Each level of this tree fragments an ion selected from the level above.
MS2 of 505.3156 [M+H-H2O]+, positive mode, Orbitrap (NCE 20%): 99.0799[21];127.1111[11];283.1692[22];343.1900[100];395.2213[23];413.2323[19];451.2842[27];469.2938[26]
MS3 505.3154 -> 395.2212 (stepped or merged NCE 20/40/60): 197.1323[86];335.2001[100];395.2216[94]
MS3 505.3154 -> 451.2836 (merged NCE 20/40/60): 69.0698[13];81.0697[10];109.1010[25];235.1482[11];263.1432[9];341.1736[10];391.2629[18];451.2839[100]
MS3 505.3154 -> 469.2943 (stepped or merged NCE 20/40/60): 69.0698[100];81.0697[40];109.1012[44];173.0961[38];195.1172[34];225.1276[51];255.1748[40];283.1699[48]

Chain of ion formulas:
C29H45O7+ -(C4H14O3)-> C25H31O4+
C29H45O7+ -(H6O3)-> C29H39O4+
C29H45O7+ -(H4O2)-> C29H41O5+
Formula: C29H46O8
Smiles: CC(=O)OC1CC2C(=O)C=C3C(CCC4(C)C(C(C)(O)C(O)CCC(C)(C)O)CCC34O)C2(C)CC1O
Name: 3-O-Acetyl-20-hydroxyecdysone
